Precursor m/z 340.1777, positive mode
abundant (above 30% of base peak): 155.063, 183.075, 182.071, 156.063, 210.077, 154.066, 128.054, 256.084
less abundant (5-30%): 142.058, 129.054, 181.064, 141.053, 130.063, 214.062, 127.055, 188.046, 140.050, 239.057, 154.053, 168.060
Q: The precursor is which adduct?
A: [M+H]+
Q: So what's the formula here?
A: C18H21N5O2
Q: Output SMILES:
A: CCCn1nccc1C=Cc1cc(C(=O)O)c2cnn(C(C)C)c2n1
Q: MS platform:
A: Bruker timsTOF Pro 2
Q: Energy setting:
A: 60 eV
Q: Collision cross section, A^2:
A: 191.3
